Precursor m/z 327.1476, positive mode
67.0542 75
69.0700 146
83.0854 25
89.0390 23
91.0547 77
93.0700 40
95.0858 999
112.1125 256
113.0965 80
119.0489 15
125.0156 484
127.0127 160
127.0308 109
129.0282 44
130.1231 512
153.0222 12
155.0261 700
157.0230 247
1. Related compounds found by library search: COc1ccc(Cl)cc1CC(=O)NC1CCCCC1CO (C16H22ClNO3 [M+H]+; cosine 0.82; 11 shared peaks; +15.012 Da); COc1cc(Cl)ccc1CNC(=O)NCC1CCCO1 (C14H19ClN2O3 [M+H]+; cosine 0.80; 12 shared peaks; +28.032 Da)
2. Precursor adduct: [M+H]+
3. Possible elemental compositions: C11H20F2N4O5 (+0.5 ppm), C16H23ClN2O3 (+1.8 ppm), C12H24F2N4S2 (-2.2 ppm); 44 CHNOPSFCl formulas within 10 ppm
4. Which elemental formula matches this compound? C16H23ClN2O3
5. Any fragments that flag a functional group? 125.0156 = chlorobenzyl, 91.0547 = benzyl/tropylium
6. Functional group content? methoxy, urea, benzene ring, aryl chloride
7. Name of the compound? 1-[(2-chloro-6-methoxyphenyl)methyl]-3-[(5,5-dimethyloxolan-2-yl)methyl]urea
8. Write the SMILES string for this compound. COc1cccc(Cl)c1CNC(=O)NCC1CCC(C)(C)O1
9. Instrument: Bruker timsTOF Pro 2
10. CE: 40 eV
11. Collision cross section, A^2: 173.5
